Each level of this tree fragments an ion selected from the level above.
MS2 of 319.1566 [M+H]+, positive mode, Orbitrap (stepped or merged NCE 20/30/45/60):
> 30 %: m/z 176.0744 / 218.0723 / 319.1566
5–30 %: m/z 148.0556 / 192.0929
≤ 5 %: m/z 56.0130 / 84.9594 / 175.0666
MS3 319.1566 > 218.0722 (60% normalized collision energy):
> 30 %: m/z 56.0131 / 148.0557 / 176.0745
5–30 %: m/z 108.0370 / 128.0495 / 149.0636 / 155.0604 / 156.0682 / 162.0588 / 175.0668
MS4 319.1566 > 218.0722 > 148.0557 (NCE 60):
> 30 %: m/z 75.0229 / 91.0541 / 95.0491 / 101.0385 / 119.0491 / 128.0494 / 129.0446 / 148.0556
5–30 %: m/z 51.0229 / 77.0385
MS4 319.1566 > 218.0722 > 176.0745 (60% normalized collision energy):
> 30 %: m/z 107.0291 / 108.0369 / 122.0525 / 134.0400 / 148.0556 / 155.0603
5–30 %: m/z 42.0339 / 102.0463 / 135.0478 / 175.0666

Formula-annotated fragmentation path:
C16H20FN4O2+ -(C5H11NO)-> C11H9FN3O+ -(CNO)-> C10H9FN2+
Formula	C16H19FN4O2
Smiles	CC1(NC(=O)NCc2ccc(-n3ccnc3)c(F)c2)CCOC1
